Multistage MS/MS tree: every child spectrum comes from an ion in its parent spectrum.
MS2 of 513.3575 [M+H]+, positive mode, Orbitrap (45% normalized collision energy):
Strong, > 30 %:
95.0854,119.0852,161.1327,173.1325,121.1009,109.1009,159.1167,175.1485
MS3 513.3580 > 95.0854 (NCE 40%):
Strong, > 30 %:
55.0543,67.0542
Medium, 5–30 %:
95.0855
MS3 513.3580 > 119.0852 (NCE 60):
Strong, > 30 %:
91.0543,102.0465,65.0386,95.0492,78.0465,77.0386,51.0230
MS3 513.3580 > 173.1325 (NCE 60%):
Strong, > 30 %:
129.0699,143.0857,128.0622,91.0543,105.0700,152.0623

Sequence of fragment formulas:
C32H49O5+ -(C25H38O5)-> C7H11+
C32H49O5+ -(C23H38O5)-> C9H11+
C32H49O5+ -(C19H32O5)-> C13H17+
Write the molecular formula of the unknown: C32H48O5
Identify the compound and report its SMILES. CC(=O)OC1CCC2(C)C(CCC3(C)C2C(=O)C=C2C4C(C)C(C)CCC4(C)CCC23C)C1(C)C(=O)O
Record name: AKBA
Which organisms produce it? Boswellia sacra, Boswellia serrata, Boswellia papyrifera
